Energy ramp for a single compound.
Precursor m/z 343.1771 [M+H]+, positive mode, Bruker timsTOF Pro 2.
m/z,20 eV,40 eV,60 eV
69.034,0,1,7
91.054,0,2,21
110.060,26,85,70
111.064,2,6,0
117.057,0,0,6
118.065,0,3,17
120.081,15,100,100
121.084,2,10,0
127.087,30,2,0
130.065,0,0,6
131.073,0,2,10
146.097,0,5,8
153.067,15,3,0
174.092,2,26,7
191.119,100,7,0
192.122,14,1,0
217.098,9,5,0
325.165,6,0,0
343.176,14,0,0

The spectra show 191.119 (C11H15N2O+) as the strongest signal at low energy, with 120.081 (C8H10N+) taking its place at high energy.
fragments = 191.119 C11H15N2O+, 174.092 C11H12NO+, 153.067 C7H9N2O2+, 131.073 C9H9N+, 127.087 C6H11N2O+, 120.081 C8H10N+, 118.065 C8H8N+, 110.060 C6H8NO+
formula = C18H22N4O3
smiles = Cc1ccc(N2CCC(NC(=O)NCc3nc(C)c(C)o3)C2=O)cc1
